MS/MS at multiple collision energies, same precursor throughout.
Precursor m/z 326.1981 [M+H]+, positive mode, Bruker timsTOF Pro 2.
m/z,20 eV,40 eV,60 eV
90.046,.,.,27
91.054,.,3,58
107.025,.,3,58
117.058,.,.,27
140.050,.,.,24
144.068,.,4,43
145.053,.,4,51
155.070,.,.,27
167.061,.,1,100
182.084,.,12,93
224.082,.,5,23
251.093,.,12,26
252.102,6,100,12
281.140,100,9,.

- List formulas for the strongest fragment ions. 281.140 C16H17N4O+; 252.102 C14H12N4O+; 251.093 C14H11N4O+; 224.082 C13H10N3O+; 145.053 C7H5N4+; 117.058 C8H7N+; 91.054 C7H7+; 90.046 C7H6+
- Molecular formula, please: C18H23N5O
- Can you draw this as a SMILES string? CCN(Cc1ccc(CN(C)C)cc1)c1ncnc2onc(C)c12
- Molecule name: N-({4-[(dimethylamino)methyl]phenyl}methyl)-N-ethyl-3-methyl-[1,2]oxazolo[5,4-d]pyrimidin-4-amine
